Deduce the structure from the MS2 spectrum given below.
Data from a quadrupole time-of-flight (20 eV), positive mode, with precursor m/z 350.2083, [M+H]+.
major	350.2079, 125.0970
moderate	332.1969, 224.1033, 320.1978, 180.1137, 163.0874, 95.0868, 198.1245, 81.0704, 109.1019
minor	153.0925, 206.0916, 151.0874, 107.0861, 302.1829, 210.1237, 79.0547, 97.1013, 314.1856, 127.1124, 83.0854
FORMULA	C18H27N3O4
SMILES	Cc1noc(C2CC(O)C(CNC(=O)C3(C4CC4)CCOCC3)C2)n1
NAME	4-cyclopropyl-N-{[(1R,2R,4S)-2-hydroxy-4-(3-methyl-1,2,4-oxadiazol-5-yl)cyclopentyl]methyl}oxane-4-carboxamide
